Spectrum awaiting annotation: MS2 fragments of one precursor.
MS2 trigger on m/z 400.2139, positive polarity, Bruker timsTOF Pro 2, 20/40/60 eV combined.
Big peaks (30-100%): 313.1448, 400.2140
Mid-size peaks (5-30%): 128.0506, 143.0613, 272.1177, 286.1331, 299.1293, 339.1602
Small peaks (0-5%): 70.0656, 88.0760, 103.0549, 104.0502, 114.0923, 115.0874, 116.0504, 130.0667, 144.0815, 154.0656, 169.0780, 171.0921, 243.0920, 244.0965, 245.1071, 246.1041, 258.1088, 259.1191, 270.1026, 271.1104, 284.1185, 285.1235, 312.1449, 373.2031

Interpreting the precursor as [M+H]+ gives M = 400.2139 - 1.0073, i.e. 399.2066 Da.
60 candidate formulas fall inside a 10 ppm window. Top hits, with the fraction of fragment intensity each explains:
C24H25N5O +1.8 ppm, 96%
C16H26F5N5O +2.2 ppm, 87%
C16H29N7O3S +3.4 ppm, 90%
C14H31FN5O5P +4.9 ppm, 87%
C13H27F2N7O5 +6.1 ppm, 87%
Fragment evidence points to C24H25N5O; deviation +1.8 ppm, 15 rings plus double bonds.
Product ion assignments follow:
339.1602 C22H19N4+, loss of C2H7NO
313.1448 C20H17N4+, loss of C4H9NO
299.1293 C19H15N4+, loss of C5H11NO
272.1177 C18H14N3+, loss of C6H12N2O
115.0874 C5H11N2O+, loss of C19H15N3
Fragments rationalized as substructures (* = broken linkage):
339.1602 *CCN(CC*)c1cc(-c2ccccc2)nc2c(-c3ccccc3)cnn12
272.1177 *c1cc(-c2ccccc2)nc2c(-c3ccccc3)cnn12
Pretty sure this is OCCN1CCN(c2cc(-c3ccccc3)nc3c(-c4ccccc4)cnn23)CC1 - formula checks out as C24H25N5O.
